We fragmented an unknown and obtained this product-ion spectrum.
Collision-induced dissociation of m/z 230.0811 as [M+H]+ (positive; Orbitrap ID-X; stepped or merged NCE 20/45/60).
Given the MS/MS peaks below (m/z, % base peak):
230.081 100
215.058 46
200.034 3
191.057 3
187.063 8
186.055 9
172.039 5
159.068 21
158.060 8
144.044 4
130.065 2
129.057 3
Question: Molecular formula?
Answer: C13H11NO3
Question: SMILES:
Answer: COc1ccc2c(OC)c3ccoc3nc2c1
Question: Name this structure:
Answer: Evolitrine
